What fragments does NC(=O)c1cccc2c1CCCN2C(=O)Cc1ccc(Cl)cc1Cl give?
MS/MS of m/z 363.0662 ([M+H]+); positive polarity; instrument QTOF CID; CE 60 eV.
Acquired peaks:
158.9766 100 C7H5Cl2+
106.0655 69 C7H8N+
123.0001 9 C7H4Cl+
134.0965 6 C9H12N+
132.0810 5 C9H10N+
77.0396 4 C6H5+
CCS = 180.9
